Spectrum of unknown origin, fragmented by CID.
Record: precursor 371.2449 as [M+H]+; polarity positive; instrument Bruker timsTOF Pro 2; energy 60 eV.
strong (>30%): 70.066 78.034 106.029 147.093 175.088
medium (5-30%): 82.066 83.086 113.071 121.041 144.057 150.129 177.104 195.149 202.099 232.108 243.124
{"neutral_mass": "370.2369", "precursor_ion": "C21H31N4O2+", "fragments": "175.088 C10H11N2O+, 147.093 C9H11N2+, 106.029 C6H4NO+, 78.034 C5H4N+, 70.066 C4H8N+", "diagnostic_ions": "70.066 = pyrrolinium (proline/pyrrolidine immonium)", "formula": "C21H30N4O2", "rdbe": "9", "groups": "amide, tertiary amine, pyridine, pyrrolidine", "smiles": "C1CCCN1C(=O)c1cccc(C(=O)NC2CCN(CC3CCCC3)C2)n1"}
